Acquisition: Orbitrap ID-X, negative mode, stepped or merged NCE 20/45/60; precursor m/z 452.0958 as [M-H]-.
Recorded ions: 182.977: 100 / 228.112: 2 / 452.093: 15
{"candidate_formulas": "C22H20ClN5O2S (+1.0 ppm), C20H19N7O2S2 (-2.4 ppm), C13H25FNO13P (-3.7 ppm); 150 CHNOPSFCl formulas within 5 ppm", "formula": "C22H20ClN5O2S", "smiles": "c12ccccc1c(C(=O)N1CCCCC1)nn2CC(=O)Nc1nc2ccc(Cl)cc2s1", "name": "N~1~-(6-CHLORO-1,3-BENZOTHIAZOL-2-YL)-2-[3-(PIPERIDINOCARBONYL)-1H-INDAZOL-1-YL]ACETAMIDE"}
